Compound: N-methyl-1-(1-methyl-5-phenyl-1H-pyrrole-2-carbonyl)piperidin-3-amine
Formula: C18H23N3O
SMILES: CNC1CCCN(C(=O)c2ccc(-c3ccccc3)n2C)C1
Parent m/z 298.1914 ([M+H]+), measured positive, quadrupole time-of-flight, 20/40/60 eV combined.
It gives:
113.108 3
115.055 34
128.063 2
129.070 5
141.103 7
184.077 100
298.192 12
Collision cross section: 177.3
